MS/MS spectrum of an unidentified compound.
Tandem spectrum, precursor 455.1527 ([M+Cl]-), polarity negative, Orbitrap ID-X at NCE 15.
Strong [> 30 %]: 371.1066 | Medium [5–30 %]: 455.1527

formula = C20H28N4O4S
smiles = c1cccc(CNC(=O)C2CCN(S(=O)(=O)c3cn(C(C)C)cn3)CC2)c1OC
name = N-[(2-METHOXYPHENYL)METHYL]-1-{[1-(PROPAN-2-YL)-1H-IMIDAZOL-4-YL]SULFONYL}PIPERIDINE-4-CARBOXAMIDE
